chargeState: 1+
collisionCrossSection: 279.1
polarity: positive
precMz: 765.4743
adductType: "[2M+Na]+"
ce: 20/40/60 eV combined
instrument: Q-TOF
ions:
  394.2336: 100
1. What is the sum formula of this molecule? C19H29N7O
2. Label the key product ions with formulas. 394.2336 C19H29N7NaO+
